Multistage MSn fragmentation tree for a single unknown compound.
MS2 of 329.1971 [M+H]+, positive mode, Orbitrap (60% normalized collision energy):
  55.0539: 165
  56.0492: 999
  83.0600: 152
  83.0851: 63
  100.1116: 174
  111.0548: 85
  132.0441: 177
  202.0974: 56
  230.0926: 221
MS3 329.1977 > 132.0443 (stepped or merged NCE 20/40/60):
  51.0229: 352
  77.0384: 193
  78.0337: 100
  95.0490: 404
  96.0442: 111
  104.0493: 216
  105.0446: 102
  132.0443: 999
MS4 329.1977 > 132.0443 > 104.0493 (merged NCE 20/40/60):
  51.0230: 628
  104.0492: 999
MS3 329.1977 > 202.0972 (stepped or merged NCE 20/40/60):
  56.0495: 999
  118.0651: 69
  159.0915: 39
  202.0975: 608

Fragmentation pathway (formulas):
C18H25N4O2+ -(C7H13NO)-> C11H12N3O+
{"formula": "C18H24N4O2", "smiles": "Cc1c(NC(=O)N2CCC(C)CC2)c(=O)n(-c2ccccc2)n1C"}
